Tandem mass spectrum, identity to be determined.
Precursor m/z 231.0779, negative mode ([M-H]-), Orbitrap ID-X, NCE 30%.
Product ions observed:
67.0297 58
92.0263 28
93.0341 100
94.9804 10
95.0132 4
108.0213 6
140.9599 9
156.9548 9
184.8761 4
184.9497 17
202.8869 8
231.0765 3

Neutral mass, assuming [M-H]-: 231.0779 + 1.0073 = 232.0852 Da.
5 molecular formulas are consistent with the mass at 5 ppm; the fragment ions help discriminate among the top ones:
C12H12N2O3 +1.7 ppm, 77%
C7H15F3N2OS -2.3 ppm, 0%
C10H14F2N2S +2.6 ppm, 23%
C9H13FN2O4 -3.3 ppm, 77%
C9H16ClF3O +4.3 ppm, 0%
Candidate C12H12N2O3 preferred (+1.7 ppm, RDBE 8); candidates such as C9H13FN2O4 achieve the same coverage only with more heteroatom kinds.
With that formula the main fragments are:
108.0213 C6H4O2-, loss of C6H7N2O
93.0341 C6H5O-, loss of C6H6N2O2
92.0263 C6H4O-, loss of C6H7N2O2
67.0297 C3H3N2-, loss of C9H8O3
Likely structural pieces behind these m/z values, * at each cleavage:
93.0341 *Oc1ccc(*)cc1
92.0263 *Oc1ccc(*)cc1
67.0297 *n1ccnc1
Pretty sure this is Dazoxiben, C12H12N2O3, SMILES c1(OCCn2ccnc2)ccc(C(=O)O)cc1.
